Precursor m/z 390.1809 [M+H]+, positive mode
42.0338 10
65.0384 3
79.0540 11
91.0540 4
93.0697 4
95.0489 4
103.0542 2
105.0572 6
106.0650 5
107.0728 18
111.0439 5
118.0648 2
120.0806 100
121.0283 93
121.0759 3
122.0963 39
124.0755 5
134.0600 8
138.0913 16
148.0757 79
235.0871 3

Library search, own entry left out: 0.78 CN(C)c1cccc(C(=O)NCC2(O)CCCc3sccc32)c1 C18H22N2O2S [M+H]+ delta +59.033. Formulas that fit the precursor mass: C23H23N3O3 (-0.8 ppm), C18H23F4N3O2 (+2.5 ppm), C16H29ClN5O2P (-2.9 ppm), C14H32ClN3O5S (-3.8 ppm); 45 CHNOPSFCl formulas within 5 ppm. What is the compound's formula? C23H23N3O3. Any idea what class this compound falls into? Benzenoids > Benzene and substituted derivatives > Anilides. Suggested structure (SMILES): Cc1ccc(NC(=O)c2cccc(N(C)C)c2)cc1NC(=O)c1ccc(O)cc1. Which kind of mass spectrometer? Orbitrap ID-X. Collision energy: 60% (normalized).
